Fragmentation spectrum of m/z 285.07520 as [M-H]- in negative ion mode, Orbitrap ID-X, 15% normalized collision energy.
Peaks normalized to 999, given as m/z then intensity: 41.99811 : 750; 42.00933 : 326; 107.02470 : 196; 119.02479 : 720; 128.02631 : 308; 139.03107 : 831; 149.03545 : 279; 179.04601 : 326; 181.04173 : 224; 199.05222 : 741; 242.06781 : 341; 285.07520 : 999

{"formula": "C9H11FN6O4", "smiles": "[N-]=[N+]=NC1C(CO)OC(n2cc(F)c(N)nc2=O)C1O", "name": "3'-Azido-3'-deoxy-5-fluorocytidine"}
